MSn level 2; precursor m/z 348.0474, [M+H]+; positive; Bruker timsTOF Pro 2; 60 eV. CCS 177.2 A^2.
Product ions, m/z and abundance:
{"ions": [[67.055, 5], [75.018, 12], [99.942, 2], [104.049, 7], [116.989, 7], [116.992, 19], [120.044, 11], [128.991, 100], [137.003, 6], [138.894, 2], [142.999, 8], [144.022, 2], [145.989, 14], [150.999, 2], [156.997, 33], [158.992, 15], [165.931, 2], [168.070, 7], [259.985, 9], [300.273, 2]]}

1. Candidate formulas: C14H15ClFNO4S (+2.0 ppm), C12H18Cl2F2NO2P (-5.5 ppm), C8H13F3N5O3PS (-7.9 ppm); 110 CHNOPSFCl formulas within 10 ppm
2. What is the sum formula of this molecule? C14H15ClFNO4S
3. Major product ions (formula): 128.991 C6H3ClF+, 120.044 C7H6NO+, 67.055 C5H7+
4. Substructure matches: carboxylic acid; sulfonamide; benzene ring; pyrrolidine; aryl fluoride; aryl chloride
5. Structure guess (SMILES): O=C(O)C1C2CCCC2CN1S(=O)(=O)c1ccc(F)cc1Cl
6. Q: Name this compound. 2-(2-chloro-4-fluorobenzenesulfonyl)-octahydrocyclopenta[c]pyrrole-1-carboxylic acid
